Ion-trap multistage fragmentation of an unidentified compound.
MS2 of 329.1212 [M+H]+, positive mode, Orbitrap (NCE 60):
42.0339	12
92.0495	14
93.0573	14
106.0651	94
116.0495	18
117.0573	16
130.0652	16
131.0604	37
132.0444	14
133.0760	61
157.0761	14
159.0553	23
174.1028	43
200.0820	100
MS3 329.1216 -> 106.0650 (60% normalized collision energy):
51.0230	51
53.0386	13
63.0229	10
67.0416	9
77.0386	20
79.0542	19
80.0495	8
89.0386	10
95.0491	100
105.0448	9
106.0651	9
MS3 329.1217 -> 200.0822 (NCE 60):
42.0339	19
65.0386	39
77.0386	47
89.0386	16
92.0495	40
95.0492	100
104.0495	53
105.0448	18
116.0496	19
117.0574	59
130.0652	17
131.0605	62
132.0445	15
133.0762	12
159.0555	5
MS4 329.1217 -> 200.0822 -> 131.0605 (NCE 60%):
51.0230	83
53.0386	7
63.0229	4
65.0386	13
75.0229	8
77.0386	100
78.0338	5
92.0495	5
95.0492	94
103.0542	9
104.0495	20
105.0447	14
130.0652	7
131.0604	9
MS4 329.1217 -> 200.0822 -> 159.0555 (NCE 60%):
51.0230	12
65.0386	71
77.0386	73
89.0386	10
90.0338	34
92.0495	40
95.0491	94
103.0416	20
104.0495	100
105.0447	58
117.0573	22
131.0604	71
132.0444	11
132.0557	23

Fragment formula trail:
C17H15F2N4O+ -(C6H5F2N)-> C11H10N3O+ -(C2H3N)-> C9H7N2O+
Based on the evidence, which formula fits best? C17H14F2N4O
Likely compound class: Azoles / Pyrazoles
Identify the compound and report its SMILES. Cc1cc(NC(=O)Nc2ccc(F)c(F)c2)n(-c2ccccc2)n1
